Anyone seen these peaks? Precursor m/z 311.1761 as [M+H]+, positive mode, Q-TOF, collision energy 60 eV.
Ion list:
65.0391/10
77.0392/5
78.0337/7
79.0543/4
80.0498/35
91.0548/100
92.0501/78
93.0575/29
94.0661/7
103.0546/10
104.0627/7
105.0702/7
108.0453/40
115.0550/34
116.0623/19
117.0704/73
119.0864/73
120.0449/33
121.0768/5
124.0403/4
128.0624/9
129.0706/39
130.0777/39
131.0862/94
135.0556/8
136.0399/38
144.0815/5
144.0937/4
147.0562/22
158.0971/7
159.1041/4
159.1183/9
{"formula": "C19H22N2O2", "rdbe": "10", "smiles": "CCc1ccc(C2CCN(Cc3ncccc3C(=O)O)C2)cc1", "name": "2-{[3-(4-ethylphenyl)pyrrolidin-1-yl]methyl}pyridine-3-carboxylic acid"}
